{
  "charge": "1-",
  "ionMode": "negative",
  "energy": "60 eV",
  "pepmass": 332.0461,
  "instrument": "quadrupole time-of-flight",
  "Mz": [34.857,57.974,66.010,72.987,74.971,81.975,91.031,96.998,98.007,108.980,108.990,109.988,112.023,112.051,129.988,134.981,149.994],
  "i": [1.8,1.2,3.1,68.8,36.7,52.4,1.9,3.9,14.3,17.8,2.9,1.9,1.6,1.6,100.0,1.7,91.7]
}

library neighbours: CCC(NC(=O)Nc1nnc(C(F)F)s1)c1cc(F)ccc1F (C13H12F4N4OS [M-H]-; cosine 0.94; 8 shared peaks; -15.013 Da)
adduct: [M-H]-
formula: C11H13F2N5OS2
smiles: CCN(CCc1nccs1)C(=O)Nc1nnc(C(F)F)s1
